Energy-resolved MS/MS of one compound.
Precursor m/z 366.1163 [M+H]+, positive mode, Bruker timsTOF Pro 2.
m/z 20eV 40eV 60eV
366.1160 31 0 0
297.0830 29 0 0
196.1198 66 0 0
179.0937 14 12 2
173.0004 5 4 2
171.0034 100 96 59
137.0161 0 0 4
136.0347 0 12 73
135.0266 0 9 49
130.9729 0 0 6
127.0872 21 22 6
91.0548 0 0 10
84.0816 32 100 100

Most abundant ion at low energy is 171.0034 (C8H8ClS+); at high energy it is 84.0816 (C5H10N+).
fragments: 297.0830 C14H18ClN2OS+; 196.1198 C8H14N5O+; 171.0034 C8H8ClS+; 136.0347 C8H8S+; 135.0266 C8H7S+; 127.0872 C6H11N2O+; 84.0816 C5H10N+
formula: C16H20ClN5OS
smiles: O=C(NC1CCCc2sc(Cl)cc21)N1CCCC(n2cncn2)C1
